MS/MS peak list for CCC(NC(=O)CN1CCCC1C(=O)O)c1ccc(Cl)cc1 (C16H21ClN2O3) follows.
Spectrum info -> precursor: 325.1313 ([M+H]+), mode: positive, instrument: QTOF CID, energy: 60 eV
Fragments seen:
>30% at m/z 125.0157 [C7H6Cl+].
5-30% at m/z 100.0761 [C5H10NO+] / 89.0388 [C7H5+].
<5% at m/z 99.0003 / 82.0657 [C5H8N+] / 70.0656 [C4H8N+] / 128.0712 [C6H10NO2+].
CCS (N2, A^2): 180.8
